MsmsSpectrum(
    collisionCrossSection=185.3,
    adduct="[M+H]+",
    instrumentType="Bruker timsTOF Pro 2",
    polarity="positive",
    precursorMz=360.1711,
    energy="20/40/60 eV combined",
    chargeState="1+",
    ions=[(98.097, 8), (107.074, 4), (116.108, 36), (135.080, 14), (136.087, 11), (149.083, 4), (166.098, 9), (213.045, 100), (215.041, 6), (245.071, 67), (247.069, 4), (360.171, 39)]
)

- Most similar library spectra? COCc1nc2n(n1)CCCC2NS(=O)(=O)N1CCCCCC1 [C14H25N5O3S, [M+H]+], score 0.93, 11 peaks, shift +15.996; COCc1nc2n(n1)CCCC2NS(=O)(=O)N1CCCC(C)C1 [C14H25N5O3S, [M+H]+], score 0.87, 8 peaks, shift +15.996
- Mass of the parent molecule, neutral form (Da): 359.1627
- Which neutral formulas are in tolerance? C14H31ClFN3S2 (+1.7 ppm), C14H25N5O4S (+3.1 ppm), C12H22FN9OS (-3.8 ppm), C10H27FN7O2PS (-8.5 ppm); 66 CHNOPSFCl formulas within 10 ppm
- Anyone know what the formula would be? C14H25N5O4S
- Proposed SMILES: COCc1nc2n(n1)CCCC2NS(=O)(=O)N1CC(C)OC(C)C1
